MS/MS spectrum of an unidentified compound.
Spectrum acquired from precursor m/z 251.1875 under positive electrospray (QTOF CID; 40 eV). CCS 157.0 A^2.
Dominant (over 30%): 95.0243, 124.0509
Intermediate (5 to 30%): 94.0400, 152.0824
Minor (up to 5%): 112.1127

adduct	[M+H]+
fragments	152.0824 C7H10N3O+; 124.0509 C5H6N3O+; 95.0243 C4H3N2O+; 94.0400 C4H4N3+
formula	C13H22N4O
smiles	CC1CCCN(CCCNC(=O)c2cc[nH]n2)C1
name	N-[3-(3-methylpiperidin-1-yl)propyl]-1H-pyrazole-3-carboxamide
